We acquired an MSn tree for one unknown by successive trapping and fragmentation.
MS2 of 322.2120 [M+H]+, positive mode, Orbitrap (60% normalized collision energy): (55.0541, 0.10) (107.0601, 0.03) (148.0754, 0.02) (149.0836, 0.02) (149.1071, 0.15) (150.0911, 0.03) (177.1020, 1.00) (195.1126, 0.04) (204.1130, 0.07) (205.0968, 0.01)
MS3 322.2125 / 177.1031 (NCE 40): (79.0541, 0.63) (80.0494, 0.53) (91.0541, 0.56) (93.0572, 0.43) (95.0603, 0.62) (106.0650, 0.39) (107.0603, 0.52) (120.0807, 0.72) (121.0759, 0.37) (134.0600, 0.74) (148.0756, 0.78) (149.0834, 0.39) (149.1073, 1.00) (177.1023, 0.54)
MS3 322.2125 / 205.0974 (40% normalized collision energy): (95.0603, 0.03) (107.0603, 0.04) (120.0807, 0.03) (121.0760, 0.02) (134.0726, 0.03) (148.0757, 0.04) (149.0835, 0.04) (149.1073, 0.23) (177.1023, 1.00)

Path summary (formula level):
C17H28N3O3+, minus C7H15NO2 gives C10H13N2O+
C17H28N3O3+, minus C6H15NO gives C11H13N2O2+
1. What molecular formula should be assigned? C17H27N3O3
2. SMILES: CCC(C)C(CO)NC(=O)Cn1nc2c(cc1=O)CCCCC2
